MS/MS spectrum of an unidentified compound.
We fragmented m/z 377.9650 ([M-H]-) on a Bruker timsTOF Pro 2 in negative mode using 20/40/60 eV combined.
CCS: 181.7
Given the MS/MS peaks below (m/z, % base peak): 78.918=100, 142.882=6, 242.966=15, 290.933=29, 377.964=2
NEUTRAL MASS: 378.9725
FRAGMENTS: 290.933 C9H8BrO4S-, 78.918 Br-
DIAGNOSTIC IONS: 78.918 = bromide
FORMULA: C12H14BrNO6S
RDBE: 6
SMILES: CCOC(=O)c1ccc(S(=O)(=O)N(C)CC(=O)O)c(Br)c1
